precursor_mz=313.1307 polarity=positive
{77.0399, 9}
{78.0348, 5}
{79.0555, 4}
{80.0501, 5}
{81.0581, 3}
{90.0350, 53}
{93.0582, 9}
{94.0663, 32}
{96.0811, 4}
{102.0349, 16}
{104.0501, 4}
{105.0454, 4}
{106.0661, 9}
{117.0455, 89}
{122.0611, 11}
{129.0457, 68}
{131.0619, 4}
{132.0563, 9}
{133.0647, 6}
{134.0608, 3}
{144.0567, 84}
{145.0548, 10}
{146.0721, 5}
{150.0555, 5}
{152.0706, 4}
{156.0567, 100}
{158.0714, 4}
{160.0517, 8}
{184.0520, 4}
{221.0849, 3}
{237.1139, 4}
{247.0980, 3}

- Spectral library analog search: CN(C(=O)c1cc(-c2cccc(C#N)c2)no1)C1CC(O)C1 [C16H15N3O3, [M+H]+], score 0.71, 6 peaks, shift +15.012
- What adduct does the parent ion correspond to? [M+H]+
- Neutral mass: 312.1222
- Molecular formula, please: C16H16N4O3
- Output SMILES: O=C(Nc1cccc2[nH]cnc12)c1coc(C2CCOCC2)n1
- Instrument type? Bruker timsTOF Pro 2
- Which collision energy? 60 eV
- CCS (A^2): 178.8
